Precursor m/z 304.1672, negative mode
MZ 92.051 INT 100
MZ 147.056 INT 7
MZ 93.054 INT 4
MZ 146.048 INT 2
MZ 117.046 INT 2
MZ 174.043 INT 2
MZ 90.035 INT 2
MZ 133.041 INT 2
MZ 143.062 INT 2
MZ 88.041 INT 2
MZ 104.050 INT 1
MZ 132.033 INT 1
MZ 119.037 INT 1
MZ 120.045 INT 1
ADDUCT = [M-H]-
CANDIDATE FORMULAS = C16H23N3O3 (+1.8 ppm), C13H24FN3O4 (-2.0 ppm), C9H20FN9O2 (+6.8 ppm), C13H27N3O3S (-9.3 ppm), C14H22F3N3O (+9.8 ppm); 15 CHNOPSFCl formulas within 10 ppm
FORMULA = C16H23N3O3
PRECURSOR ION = C16H22N3O3-
FRAGMENTS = 147.056 C8H7N2O-; 92.051 C6H6N-
SMILES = CC(NC(=O)c1cc[nH]c1C1CCC1)C(=O)N1CCOCC1
INSTRUMENT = Bruker timsTOF Pro 2
COLLISION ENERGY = 60 eV
CCS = 176.9
